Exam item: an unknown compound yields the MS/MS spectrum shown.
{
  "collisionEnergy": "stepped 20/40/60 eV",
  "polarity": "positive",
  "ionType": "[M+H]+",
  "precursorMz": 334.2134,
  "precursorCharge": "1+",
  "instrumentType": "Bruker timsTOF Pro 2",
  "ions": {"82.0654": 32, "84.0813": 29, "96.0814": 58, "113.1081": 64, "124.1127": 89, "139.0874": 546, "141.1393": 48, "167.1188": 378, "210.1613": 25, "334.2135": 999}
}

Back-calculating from [M+H]+, 334.2134 - 1.0073 yields a neutral mass of 333.2061 Da.
Within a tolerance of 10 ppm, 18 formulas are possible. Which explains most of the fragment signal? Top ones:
C11H27N9OS +0.6 ppm, 100%
C15H28FN3O4 -0.8 ppm, 100%
C18H27N3O3 +2.6 ppm, 100%
Equal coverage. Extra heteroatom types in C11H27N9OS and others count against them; C18H27N3O3 stands (+2.6 ppm, RDBE 7).
With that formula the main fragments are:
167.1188 C9H15N2O+, loss of C9H13NO2
141.1393 C8H17N2+, loss of C10H11NO3
139.0874 C7H11N2O+, loss of C11H17NO2
124.1127 C8H14N+, loss of C10H14N2O3
113.1081 C6H13N2+, loss of C12H15NO3
96.0814 C6H10N+, loss of C12H18N2O3
82.0654 C5H8N+, loss of C13H20N2O3
Identified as c1(OCCNC(=O)N2CCC(N3CCCC3)C2)ccc(OC)cc1 (molecular formula C18H27N3O3).
